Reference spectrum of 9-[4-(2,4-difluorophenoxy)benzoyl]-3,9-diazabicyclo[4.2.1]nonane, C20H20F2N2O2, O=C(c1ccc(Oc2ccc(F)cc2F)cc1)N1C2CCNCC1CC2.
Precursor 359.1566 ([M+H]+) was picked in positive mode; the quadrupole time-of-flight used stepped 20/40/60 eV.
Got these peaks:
359.1585 (524), 233.0424 (999), 177.0520 (371), 157.0454 (34), 151.0360 (127)
Collision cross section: 189.7
